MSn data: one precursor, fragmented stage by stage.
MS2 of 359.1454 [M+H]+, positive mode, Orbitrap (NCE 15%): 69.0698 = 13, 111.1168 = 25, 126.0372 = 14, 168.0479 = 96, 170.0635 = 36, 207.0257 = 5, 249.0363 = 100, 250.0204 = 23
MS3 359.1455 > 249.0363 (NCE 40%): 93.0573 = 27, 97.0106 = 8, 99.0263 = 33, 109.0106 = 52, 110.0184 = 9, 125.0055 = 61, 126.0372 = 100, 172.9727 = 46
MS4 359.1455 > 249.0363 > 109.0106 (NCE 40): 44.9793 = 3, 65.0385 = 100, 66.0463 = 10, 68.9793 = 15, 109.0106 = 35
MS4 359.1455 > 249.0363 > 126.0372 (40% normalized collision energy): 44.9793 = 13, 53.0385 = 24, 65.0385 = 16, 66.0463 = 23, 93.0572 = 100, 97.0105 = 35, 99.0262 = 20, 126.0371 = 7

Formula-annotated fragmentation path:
C16H27N2O3S2+ -(C8H14)-> C8H13N2O3S2+ -(C2H8N2O3S)-> C6H5S+
C16H27N2O3S2+ -(C8H14)-> C8H13N2O3S2+ -(C2H5NO3S)-> C6H8NS+
1. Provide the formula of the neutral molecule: C16H26N2O3S2
2. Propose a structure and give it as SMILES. CC(=O)NCCc1ccc(S(=O)(=O)NC2CCCCCCC2)s1
